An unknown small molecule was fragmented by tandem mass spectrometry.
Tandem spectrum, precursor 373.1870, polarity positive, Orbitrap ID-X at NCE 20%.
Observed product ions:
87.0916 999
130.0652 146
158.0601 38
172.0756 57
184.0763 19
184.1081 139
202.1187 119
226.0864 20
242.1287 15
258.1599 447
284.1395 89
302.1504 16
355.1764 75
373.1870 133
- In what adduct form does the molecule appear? [M+H]+
- Exact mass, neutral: 372.1798
- formula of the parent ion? C19H25N4O4+
- Main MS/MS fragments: 355.1764 C19H23N4O3+; 284.1395 C16H18N3O2+; 258.1599 C15H20N3O+; 202.1187 C8H16N3O3+; 184.1081 C8H14N3O2+; 172.0756 C11H10NO+; 130.0652 C9H8N+; 87.0916 C4H11N2+
- Give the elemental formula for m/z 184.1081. C8H14N3O2+
- Can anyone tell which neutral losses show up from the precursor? H2O (water) to 355.1764
- Diagnostic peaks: 130.0652 = indolylmethyl (quinolinium)
- MolecularFormula: C19H24N4O4
- Determine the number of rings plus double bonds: 10
- Identify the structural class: Tryptamines and derivatives
- Functional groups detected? carboxylic acid, amide, urea, benzene ring, indole, piperazine
- Structure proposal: O=C(O)CCNC(=O)N1CCN(C(=O)CCc2c[nH]c3ccccc23)CC1
